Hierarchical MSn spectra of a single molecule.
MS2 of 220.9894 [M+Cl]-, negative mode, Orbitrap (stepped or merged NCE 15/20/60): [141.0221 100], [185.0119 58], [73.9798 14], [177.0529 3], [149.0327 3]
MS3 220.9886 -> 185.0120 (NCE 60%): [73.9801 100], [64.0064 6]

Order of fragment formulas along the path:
C7H7Cl2N2O2- -(ClH)-> C7H6ClN2O2-
Give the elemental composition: C7H7ClN2O2. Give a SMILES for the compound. O=C(O)c1n[nH]c(C2CC2)c1Cl.
